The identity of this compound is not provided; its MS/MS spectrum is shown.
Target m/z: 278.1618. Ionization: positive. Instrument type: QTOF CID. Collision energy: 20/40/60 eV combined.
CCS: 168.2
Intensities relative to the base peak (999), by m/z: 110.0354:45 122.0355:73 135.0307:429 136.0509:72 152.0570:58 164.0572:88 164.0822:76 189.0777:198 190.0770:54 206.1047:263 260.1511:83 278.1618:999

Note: [M+H]+ assumed; M = 278.1618 - 1.0073 = 277.1545 Da.
Filtering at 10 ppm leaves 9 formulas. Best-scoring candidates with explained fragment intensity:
C13H19N5O2 +2.3 ppm, 96%
C13H27NOS2 +4.0 ppm, 78%
C8H20ClN9 +5.4 ppm, 91%
The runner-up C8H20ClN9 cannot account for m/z 260.1511, which C13H19N5O2 explains as C13H18N5O+.
Best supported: C13H19N5O2, mass error +2.3 ppm, RDBE 7.
Main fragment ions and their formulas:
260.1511 C13H18N5O+, loss of water (H2O)
206.1047 C9H12N5O+, loss of C4H8O
189.0777 C9H9N4O+, loss of C4H11NO
164.0572 C6H6N5O+, loss of C7H14O
152.0570 C5H6N5O+, loss of C8H14O
135.0307 C5H3N4O+, loss of C8H17NO
These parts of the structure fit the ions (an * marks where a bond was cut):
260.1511 *C(CC)CN(CC(*)CC)c1nc(=O)c2cn[nH]c2[nH]1
152.0570 *N(*)c1nc(=O)c2cn[nH]c2[nH]1
135.0307 *c1nc(=O)c2cn[nH]c2[nH]1
Annotation: CCC1CN(c2nc(=O)c3cn[nH]c3[nH]2)CC(CC)O1, C13H19N5O2
